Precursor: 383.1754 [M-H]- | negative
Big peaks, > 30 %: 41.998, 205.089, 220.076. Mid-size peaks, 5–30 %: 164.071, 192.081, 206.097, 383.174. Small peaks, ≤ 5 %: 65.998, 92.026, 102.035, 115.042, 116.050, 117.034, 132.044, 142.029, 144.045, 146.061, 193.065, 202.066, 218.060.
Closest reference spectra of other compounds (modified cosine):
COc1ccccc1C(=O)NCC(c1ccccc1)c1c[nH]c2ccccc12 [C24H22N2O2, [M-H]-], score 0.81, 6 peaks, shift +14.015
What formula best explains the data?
C25H24N2O2
Identify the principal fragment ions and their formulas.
220.076 C15H10NO-, 206.097 C15H12N-, 205.089 C15H11N-, 192.081 C14H10N-, 164.071 C9H10NO2-, 142.029 C9H4NO-, 41.998 CNO-
Inferred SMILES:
CCOc1ccc(C(=O)NCC(c2ccccc2)c2c[nH]c3ccccc23)cc1
Name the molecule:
4-ethoxy-N-[2-(1H-indol-3-yl)-2-phenylethyl]benzamide
Which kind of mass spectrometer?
Orbitrap ID-X, MSn scans merged into one pseudo-MS2
Collision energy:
merged NCE 20/30/40/60
